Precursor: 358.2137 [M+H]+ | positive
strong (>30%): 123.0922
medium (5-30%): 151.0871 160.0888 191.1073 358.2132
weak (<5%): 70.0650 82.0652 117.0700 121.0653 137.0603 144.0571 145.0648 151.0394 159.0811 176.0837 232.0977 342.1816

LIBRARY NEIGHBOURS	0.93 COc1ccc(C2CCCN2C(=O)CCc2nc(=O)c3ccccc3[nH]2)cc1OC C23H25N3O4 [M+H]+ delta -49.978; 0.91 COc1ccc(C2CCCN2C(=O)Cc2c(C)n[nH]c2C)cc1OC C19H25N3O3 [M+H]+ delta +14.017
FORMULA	C20H27N3O3
GROUPS	amide; methoxy; benzene ring; pyrrolidine; pyrazole
SMILES	COc1ccc(C2CCCN2C(=O)Cc2c(C)nn(C)c2C)cc1OC
INSTRUMENT	Bruker timsTOF Pro 2
COLLISION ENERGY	40 eV
CCS	187.1
